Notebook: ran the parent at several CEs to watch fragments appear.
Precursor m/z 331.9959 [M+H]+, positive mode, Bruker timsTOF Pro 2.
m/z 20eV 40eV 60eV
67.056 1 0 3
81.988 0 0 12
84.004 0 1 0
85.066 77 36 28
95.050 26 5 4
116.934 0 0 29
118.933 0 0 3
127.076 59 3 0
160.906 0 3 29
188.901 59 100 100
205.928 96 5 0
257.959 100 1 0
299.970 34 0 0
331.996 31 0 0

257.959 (C9H9BrNOS+) rules the low-energy spectrum, and 188.901 (C5H2BrOS+) rules the high-energy one.
Fragments	299.970 C11H11BrNO2S+; 257.959 C9H9BrNOS+; 205.928 C5H5BrNOS+; 188.901 C5H2BrOS+; 160.906 C4H2BrS+; 127.076 C7H11O2+; 95.050 C6H7O+; 85.066 C5H9O+
Formula	C12H14BrNO3S
Smiles	COC(=O)CC(NC(=O)c1ccc(Br)s1)C1CC1
